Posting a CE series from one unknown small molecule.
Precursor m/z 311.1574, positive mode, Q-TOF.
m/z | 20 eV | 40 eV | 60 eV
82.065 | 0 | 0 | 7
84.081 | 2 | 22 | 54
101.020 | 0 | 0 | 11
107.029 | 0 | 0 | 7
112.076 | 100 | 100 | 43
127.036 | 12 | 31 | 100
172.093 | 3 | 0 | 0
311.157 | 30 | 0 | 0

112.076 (C6H10NO+) rules the low-energy spectrum, and 127.036 (C7H5F2+) rules the high-energy one.
Ion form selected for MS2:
[M+H]+
Which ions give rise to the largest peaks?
127.036 C7H5F2+, 112.076 C6H10NO+, 84.081 C5H10N+
Determine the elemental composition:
C16H20F2N2O2
Structural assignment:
CCN(Cc1ccc(F)cc1F)C(=O)C1CCCC(=O)N1C
